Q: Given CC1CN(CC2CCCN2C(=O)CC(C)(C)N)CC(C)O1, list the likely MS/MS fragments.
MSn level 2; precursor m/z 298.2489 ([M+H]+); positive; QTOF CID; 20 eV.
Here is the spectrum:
strong (>30%): 241.192 [C13H25N2O2+] 281.223 [C16H29N2O2+] 298.249 [C16H32N3O2+]
medium (5-30%): 126.092 [C7H12NO+] 166.123 [C10H16NO+] 199.181 [C11H23N2O+]
weak (<5%): 296.235
